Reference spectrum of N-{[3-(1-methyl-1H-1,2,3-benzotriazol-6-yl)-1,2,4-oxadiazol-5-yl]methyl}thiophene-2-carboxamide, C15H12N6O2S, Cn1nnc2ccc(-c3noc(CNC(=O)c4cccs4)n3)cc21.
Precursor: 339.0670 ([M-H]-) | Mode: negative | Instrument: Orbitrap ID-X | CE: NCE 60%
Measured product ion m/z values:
- intense (30-100%): 41.9980 [CNO-]
- moderate (5-30%): 97.0037 82.9955 [C4H3S-]
